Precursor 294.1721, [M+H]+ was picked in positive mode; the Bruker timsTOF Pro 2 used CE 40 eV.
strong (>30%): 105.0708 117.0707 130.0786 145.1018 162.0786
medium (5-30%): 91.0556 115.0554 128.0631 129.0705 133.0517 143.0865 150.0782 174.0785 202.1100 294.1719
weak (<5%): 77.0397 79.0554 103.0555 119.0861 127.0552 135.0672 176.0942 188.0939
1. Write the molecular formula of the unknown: C17H19N5
2. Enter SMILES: Cc1cccc(C2CCCN2c2ncnc3c2cnn3C)c1
